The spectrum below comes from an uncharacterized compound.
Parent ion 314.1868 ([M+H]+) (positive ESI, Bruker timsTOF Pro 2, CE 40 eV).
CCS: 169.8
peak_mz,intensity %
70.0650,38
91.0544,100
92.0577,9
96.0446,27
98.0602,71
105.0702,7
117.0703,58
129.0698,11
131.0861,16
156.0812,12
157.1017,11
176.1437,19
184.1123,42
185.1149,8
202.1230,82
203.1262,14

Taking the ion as [M+H]+, the neutral mass is 314.1868 - 1.0073 = 313.1795 Da.
A 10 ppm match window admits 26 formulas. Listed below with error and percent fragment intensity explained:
C18H23N3O2 +1.6 ppm, 96%
C15H24FN3O3 -2.1 ppm, 68%
C8H21F2N9O2 +2.9 ppm, 73%
C11H20FN9O +6.5 ppm, 95%
Chosen: C18H23N3O2. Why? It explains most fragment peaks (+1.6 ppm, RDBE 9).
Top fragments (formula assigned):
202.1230 C13H16NO+, loss of C5H8N2O
184.1123 C13H14N+, loss of C5H10N2O2
176.1437 C12H18N+, loss of C6H6N2O2
131.0861 C10H11+, loss of C8H13N3O2
117.0703 C9H9+, loss of C9H15N3O2
98.0602 C5H8NO+, loss of C13H16N2O
96.0446 C5H6NO+, loss of C13H18N2O
91.0544 C7H7+, loss of C11H17N3O2; benzyl/tropylium
70.0650 C4H8N+, loss of C14H16N2O2; pyrrolinium (proline/pyrrolidine immonium)
Confirmed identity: N-[(5-methyl-1,3-oxazol-4-yl)methyl]-2-(2-phenylethyl)pyrrolidine-1-carboxamide, C18H23N3O2, Cc1ocnc1CNC(=O)N1CCCC1CCc1ccccc1
